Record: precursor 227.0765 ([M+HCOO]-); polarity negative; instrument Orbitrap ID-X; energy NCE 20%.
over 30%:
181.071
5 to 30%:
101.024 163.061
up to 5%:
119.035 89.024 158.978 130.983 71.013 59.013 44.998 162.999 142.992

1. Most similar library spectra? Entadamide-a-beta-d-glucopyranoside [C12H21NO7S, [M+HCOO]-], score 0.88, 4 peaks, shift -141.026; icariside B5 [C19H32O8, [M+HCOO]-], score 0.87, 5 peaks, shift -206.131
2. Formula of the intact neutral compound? C6H14O6
3. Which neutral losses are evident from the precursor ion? CH2O2 (formic acid from the adduct) to 181.071
4. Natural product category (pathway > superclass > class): Carbohydrates / Saccharides
5. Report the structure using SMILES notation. OCC(O)C(O)C(O)C(O)CO
6. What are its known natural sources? Theonella swinhoei, Aronia melanocarpa, Schefflera bodinieri, Escherichia coli and others
